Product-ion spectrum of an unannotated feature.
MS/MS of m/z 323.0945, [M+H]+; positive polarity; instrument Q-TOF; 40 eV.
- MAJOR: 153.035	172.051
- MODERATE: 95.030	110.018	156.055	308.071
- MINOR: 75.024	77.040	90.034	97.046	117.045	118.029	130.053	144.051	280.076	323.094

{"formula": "C17H11FN4O2", "name": "6-[5-(2-fluoro-4-methoxyphenyl)-1,2,4-oxadiazol-3-yl]quinoxaline", "smiles": "COc1ccc(-c2nc(-c3ccc4nccnc4c3)no2)c(F)c1"}
